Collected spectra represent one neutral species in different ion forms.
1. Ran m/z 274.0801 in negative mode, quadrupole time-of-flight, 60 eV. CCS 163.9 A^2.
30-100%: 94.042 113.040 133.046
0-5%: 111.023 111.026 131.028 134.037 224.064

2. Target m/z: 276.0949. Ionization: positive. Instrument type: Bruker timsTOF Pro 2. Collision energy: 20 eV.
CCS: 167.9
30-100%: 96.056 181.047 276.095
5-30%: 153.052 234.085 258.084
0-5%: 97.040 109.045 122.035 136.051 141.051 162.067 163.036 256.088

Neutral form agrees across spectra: 275.0874 from 274.0801 as [M-H]-, 275.0876 from 276.0949 as [M+H]+.
{"formula": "C14H11F2N3O", "fragments": "from the [M+H]+ precursor, 258.084 C14H10F2N3+; 234.085 C12H10F2N3+; 181.047 C10H7F2O+; 153.052 C9H7F2+; 96.056 C4H6N3+", "smiles": "O=C(Nc1cnccn1)C1CC1c1ccc(F)cc1F"}
